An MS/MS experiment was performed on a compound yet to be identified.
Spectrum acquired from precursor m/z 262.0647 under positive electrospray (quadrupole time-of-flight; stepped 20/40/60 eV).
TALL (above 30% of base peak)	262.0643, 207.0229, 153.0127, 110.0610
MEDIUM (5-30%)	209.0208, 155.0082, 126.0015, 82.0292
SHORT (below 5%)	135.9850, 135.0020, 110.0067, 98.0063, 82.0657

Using [M+H]+, the arithmetic 262.0647 - 1.0073 gives 261.0574 Da for M.
Candidates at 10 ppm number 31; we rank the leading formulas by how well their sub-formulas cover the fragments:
C12H11N3O2S +0.9 ppm, 96%
C11H13ClFNO3 +2.4 ppm, 87%
C10H13FNO4P +3.1 ppm, 87%
C5H14ClFN5O2P +6.3 ppm, 84%
With C12H11N3O2S, the peak at m/z 135.9850 becomes C6H2NOS+; with C11H13ClFNO3 it stays unassigned.
Of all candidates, C12H11N3O2S explains the product ions best (+0.9 ppm, RDBE 9).
Working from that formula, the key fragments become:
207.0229 C9H7N2O2S+, loss of C3H5N
153.0127 C6H5N2OS+, loss of C6H7NO
135.0020 C6H3N2S+, loss of C6H9NO2
110.0610 C6H8NO+, loss of C6H4N2OS
82.0292 C4H4NO+, loss of C8H8N2OS
Pieces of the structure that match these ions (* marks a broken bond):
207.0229 *C(=O)CCn1cnc2sccc2c1=O
153.0127 *n1cnc2sccc2c1=O
110.0610 *CCC(=O)NCC#C
82.0292 *C(=O)NCC#C
Assigned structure C#CCNC(=O)CCn1cnc2sccc2c1=O; molecular formula C12H11N3O2S.
